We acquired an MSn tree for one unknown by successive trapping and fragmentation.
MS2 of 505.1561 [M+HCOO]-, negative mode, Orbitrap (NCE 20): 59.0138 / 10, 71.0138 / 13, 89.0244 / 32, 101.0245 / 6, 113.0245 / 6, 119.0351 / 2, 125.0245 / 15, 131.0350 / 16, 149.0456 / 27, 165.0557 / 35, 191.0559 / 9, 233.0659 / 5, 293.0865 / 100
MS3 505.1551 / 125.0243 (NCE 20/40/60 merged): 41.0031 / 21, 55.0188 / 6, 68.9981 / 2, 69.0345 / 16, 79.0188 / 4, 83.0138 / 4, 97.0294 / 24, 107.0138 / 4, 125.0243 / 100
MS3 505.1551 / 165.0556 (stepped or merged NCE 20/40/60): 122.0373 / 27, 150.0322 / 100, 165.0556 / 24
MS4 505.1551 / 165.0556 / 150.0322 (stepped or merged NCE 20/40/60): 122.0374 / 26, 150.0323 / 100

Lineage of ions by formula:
C21H29O14-, minus C15H24O11 gives C6H5O3-
C21H29O14-, minus C12H20O11 gives C9H9O3-, minus CH3 gives C8H6O3-
Formula: C20H28O12. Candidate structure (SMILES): C1OC(OCC2OC(Oc3ccc(C(C)=O)cc3OC)C(O)C(O)C2O)C(O)C(O)C1O. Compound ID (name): Neolloydosin.
